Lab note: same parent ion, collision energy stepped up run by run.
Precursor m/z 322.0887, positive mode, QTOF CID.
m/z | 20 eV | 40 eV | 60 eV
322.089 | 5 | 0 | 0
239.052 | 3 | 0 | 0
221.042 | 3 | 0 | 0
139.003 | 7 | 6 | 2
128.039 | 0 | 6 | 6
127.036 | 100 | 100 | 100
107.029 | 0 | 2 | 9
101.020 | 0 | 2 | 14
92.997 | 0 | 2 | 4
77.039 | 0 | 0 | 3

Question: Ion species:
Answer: [M+H]+
Question: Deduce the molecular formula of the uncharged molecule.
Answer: C16H13F2NO4
Question: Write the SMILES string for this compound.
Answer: O=C(O)c1coc(C(=O)N(Cc2c(F)cccc2F)C2CC2)c1
